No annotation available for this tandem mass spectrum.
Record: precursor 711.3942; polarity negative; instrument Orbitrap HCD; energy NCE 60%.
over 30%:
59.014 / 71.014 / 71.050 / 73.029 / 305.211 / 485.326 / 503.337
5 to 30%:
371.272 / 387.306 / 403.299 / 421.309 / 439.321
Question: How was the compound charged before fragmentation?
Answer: [M+HCOO]-
Question: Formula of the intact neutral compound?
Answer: C36H58O11
Question: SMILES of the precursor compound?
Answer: CC1(C)CCC2(C(=O)OC3OC(CO)C(O)C(O)C3O)CCC3(C)C(=CCC4C5(C)CC(O)C(O)C(C)(C)C5C(O)CC43C)C2C1O
